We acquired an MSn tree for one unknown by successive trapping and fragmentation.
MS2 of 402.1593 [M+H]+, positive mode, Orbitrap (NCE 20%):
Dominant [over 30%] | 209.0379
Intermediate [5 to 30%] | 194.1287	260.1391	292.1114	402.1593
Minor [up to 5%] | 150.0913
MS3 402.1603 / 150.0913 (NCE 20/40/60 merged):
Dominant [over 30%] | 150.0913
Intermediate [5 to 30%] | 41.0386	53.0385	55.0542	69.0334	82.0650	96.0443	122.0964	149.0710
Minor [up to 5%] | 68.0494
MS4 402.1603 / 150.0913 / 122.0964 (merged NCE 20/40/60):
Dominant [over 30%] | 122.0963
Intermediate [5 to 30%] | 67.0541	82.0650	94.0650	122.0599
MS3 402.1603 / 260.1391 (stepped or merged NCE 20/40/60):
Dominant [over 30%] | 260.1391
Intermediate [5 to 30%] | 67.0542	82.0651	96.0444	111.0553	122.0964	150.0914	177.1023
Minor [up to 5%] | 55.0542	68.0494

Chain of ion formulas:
C19H24N5O3S+, minus C10H12N4O2S gives C9H12NO+, minus CO gives C8H12N+
C19H24N5O3S+, minus C5H6N2OS gives C14H18N3O2+
1. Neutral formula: C19H23N5O3S
2. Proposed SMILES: C(=O)(CC1CSc2ncc(C)c(=O)n21)N1CCC(COc2ccc(C)nn2)C1
